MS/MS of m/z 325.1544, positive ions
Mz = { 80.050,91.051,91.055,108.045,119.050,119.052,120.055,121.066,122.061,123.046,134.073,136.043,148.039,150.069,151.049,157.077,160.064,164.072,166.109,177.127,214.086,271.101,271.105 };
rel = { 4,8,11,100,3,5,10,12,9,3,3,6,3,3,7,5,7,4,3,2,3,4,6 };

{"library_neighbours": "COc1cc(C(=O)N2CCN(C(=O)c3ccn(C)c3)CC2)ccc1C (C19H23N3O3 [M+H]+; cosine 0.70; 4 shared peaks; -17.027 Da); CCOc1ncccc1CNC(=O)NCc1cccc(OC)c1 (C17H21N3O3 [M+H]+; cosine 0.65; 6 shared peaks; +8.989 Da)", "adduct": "[M+H]+", "candidate_formulas": "C19H20N2O3 (-0.8 ppm), C14H21ClN6O (+1.8 ppm), C16H21FN2O4 (-4.4 ppm), C18H25ClO3 (-6.5 ppm), C13H22F2N2O5 (-7.9 ppm); 42 CHNOPSFCl formulas within 10 ppm", "formula": "C19H20N2O3", "fragments": "160.064 C9H8N2O+; 122.061 C7H8NO+; 121.066 C8H9O+; 108.045 C6H6NO+; 91.055 C7H7+", "smiles": "O=C(NCc1ccc(OCC2CC2)nc1)C1Cc2ccccc2O1", "name": "N-{[6-(cyclopropylmethoxy)pyridin-3-yl]methyl}-2,3-dihydro-1-benzofuran-2-carboxamide", "instrument": "Bruker timsTOF Pro 2", "collision_energy": "40 eV", "ccs": "181.0"}
